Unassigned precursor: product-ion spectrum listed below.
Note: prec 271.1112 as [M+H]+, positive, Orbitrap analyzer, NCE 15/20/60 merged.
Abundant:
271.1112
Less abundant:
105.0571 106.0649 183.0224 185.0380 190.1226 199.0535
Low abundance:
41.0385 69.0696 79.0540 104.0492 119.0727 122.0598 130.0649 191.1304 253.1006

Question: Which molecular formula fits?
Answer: C12H18N2O3S
Question: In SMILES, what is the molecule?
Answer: NS(=O)(=O)c1ccc(N2CCC(CO)CC2)cc1
